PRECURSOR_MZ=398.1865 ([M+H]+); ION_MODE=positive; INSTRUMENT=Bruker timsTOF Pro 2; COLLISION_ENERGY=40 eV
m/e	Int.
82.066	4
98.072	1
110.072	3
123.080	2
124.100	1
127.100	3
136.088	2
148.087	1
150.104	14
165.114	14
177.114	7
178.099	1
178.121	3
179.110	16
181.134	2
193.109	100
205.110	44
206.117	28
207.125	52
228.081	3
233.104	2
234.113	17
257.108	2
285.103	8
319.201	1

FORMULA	C17H27N5O4S
SMILES	Cn1nccc1N1CCCC(N(CC(=O)NC2CCCC2)S(C)(=O)=O)C1=O
